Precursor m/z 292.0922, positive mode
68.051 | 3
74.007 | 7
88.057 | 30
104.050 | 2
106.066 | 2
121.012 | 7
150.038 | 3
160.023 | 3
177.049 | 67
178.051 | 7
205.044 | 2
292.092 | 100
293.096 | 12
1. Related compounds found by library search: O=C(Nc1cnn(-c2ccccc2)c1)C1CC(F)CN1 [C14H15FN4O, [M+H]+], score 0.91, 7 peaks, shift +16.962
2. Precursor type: [M+H]+
3. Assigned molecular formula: C14H14FN3OS
4. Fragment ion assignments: 88.057 C4H7FN+
5. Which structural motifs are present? amide; secondary amine; benzene ring; pyrrolidine; thiazole
6. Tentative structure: C(=O)(Nc1cnc(-c2ccccc2)s1)C1CC(F)CN1
7. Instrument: Bruker timsTOF Pro 2
8. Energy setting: 20/40/60 eV combined
9. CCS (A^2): 168.1
